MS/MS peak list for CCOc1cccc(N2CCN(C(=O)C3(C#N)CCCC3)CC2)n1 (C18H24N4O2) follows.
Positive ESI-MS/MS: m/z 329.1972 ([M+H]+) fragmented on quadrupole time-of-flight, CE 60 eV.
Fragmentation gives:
94.030|0.51 [C5H4NO+]  94.066|0.24 [C6H8N+]  111.056|0.23 [C5H7N2O+]  119.061|0.14 [C7H7N2+]  123.057|0.74 [C6H7N2O+]  135.056|0.43 [C7H7N2O+]  137.072|1.00 [C7H9N2O+]  149.072|0.30 [C8H9N2O+]  163.088|0.13 [C9H11N2O+]  164.083|0.16 [C8H10N3O+]  165.103|0.39 [C9H13N2O+]  191.119|0.15 [C11H15N2O+]
Ion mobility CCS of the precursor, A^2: 177.2
